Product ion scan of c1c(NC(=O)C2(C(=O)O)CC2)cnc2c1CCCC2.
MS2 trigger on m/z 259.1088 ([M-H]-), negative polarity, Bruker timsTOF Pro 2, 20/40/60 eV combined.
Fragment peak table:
119.0616   175 C7H7N2-;
147.0932   762 C9H11N2-;
215.1195   999 C13H15N2O-;
259.1097   117 C14H15N2O3-
Ion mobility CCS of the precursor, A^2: 167.2
